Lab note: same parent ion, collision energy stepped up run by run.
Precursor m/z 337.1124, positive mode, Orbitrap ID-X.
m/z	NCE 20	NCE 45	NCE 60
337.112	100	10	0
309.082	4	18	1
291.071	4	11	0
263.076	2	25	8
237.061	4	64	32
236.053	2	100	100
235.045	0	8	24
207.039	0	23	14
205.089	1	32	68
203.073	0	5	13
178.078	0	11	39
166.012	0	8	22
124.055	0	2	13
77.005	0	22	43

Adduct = [M+H]+
Formula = C15H17FN4O2S
Smiles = CCOC(=O)C(C)Sc1nnc2n1CCN2c1ccc(F)cc1
